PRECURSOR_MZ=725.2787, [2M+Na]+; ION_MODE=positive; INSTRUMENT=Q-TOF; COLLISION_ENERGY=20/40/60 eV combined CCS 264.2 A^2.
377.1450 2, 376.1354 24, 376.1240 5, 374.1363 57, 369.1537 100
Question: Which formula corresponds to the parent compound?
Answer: C16H22ClN5O2
